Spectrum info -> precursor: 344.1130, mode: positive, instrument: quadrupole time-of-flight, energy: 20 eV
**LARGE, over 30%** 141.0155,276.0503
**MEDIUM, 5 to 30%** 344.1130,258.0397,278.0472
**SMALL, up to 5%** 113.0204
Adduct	[M+H]+
Precursor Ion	C16H20F2NO3S+
Formula	C16H19F2NO3S
Rdbe	7
Smiles	O=C(c1cc(F)cc(F)c1)N(C1CCCC1)C1CCS(=O)(=O)C1
